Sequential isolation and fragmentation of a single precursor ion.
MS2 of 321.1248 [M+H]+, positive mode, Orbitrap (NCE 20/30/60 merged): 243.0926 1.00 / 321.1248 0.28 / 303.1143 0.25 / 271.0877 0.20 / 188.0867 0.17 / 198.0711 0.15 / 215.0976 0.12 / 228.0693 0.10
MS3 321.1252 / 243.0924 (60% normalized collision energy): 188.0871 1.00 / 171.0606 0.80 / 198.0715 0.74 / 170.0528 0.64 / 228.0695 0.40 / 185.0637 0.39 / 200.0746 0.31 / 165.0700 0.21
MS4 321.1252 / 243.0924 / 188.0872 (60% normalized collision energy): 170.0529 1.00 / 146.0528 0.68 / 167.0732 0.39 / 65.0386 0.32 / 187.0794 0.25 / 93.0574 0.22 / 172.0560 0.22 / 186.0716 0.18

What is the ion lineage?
C16H18FN2O4+, minus C2H6O3 gives C14H12FN2O+, minus C2HNO gives C12H11FN+
Q: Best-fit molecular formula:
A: C16H17FN2O4
Q: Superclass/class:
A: Benzenoids > Benzene and substituted derivatives > Halobenzenes
Q: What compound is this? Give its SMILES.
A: COC(=O)C1C(c2cccc(F)c2)c2c([nH][nH]c2=O)CC1(C)O
